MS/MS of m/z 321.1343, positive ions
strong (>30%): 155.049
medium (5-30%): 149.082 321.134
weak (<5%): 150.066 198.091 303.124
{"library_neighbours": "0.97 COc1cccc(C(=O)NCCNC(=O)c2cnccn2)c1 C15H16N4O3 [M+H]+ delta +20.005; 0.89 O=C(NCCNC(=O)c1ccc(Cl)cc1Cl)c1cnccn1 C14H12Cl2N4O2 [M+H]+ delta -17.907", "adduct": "[M+H]+", "formula": "C18H16N4O2", "fragments": "155.049 C11H7O+; 150.066 C7H8N3O+; 149.082 C7H9N4+", "smiles": "O=C(NCCNC(=O)c1cnccn1)c1ccc2ccccc2c1", "instrument": "Orbitrap ID-X", "collision_energy": "20% (normalized)"}
